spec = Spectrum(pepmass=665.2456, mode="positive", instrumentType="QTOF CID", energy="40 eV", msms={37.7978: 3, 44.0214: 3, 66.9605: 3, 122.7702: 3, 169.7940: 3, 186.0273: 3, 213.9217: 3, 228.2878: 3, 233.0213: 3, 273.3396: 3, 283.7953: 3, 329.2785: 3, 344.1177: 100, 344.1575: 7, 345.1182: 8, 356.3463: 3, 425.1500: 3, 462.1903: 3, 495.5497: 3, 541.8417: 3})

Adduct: [2M+Na]+
Formula: C19H16FN3O
Rdbe: 13
Smiles: O=C(Nc1c[nH]nc1-c1ccccc1F)c1ccc2c(c1)CCC2
